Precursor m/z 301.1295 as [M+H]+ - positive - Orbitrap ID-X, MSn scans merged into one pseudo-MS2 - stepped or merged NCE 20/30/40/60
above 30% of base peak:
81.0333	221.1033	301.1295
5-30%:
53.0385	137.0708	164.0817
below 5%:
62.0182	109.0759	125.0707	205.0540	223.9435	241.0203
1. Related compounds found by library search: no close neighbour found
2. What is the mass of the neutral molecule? 300.1222
3. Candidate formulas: C15H16N4O3 (-0.1 ppm), C11H21FO8 (+0.6 ppm), C7H18ClFN8O2 (-1.0 ppm); 18 CHNOPSFCl formulas within 5 ppm
4. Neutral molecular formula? C15H16N4O3
5. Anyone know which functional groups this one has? pyridine; furan; pyrimidine
6. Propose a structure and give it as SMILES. Cc1cnc2c(c1NCc1ccco1)c(=O)n(C)c(=O)n2C
